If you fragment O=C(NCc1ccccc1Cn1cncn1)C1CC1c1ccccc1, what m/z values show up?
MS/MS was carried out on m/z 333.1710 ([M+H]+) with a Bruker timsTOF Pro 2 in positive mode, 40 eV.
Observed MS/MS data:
# 质荷比 相对强度 归属
127.0547 1.00 C10H7+
120.0812 0.76 C8H10N+
117.0704 0.63 C9H9+
145.0652 0.63 C10H9O+
115.0548 0.12 C9H7+
91.0551 0.08 C7H7+
155.0609 0.07 C10H7N2+
93.0707 0.05 C7H9+
